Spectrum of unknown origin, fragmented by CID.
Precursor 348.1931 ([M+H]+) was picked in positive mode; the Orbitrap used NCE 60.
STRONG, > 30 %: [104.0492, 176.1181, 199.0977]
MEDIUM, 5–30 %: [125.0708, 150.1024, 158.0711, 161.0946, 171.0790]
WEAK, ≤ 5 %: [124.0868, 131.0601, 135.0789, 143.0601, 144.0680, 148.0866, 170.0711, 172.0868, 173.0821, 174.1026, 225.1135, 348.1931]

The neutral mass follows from [M+H]+ as 348.1931 - 1.0073 = 347.1858 Da.
There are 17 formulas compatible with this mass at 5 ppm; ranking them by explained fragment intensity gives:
C16H22FN7O -3.3 ppm, 100%
C19H21N7 -0.1 ppm, 98%
C18H25N3O4 +3.8 ppm, 79%
Equal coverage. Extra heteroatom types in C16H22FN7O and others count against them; C19H21N7 stands (-0.1 ppm, RDBE 13).
Interpretation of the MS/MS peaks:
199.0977 C11H11N4+, loss of C8H11N3
176.1181 C10H14N3+, loss of C9H8N4
161.0946 C9H11N3+, loss of C10H11N4
158.0711 C9H8N3+, loss of C10H14N4
150.1024 C8H12N3+, loss of C11H10N4
Spectrum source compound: CCc1cnc(N2CCN(c3ccc(-c4ccncc4)nn3)CC2)nc1, C19H21N7.
